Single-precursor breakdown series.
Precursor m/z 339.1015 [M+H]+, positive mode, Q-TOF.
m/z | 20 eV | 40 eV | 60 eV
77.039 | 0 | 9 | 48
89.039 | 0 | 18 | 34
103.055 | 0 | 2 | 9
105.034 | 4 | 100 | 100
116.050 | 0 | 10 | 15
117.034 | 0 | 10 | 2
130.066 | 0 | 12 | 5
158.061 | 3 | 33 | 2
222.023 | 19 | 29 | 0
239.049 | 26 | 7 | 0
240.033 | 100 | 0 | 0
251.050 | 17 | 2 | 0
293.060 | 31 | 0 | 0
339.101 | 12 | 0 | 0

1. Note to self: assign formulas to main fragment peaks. 293.060 C13H13N2O4S+, 251.050 C11H11N2O3S+, 239.049 C10H11N2O3S+, 222.023 C10H8NO3S+, 158.061 C10H8NO+, 130.066 C9H8N+, 116.050 C8H6N+, 77.039 C6H5+
2. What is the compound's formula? C15H18N2O5S
3. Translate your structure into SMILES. CCOC(=O)CCNS(=O)(=O)c1nc(C)oc1-c1ccccc1
